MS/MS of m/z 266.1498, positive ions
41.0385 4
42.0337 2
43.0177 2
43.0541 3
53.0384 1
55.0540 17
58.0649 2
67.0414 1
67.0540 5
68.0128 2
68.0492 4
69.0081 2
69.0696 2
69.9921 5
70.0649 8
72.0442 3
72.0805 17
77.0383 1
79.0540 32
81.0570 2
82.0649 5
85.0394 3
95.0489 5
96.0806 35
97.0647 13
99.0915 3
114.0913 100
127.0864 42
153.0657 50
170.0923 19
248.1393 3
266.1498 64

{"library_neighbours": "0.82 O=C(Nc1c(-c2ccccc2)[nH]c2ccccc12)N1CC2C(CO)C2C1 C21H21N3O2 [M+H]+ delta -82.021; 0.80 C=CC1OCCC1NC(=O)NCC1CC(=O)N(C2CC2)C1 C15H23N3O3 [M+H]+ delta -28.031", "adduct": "[M+H]+", "formula": "C13H19N3O3", "smiles": "CC(C)c1cc(NC(=O)NC2CC3CCC2O3)no1", "instrument": "Orbitrap ID-X", "collision_energy": "NCE 20/30/60 merged"}
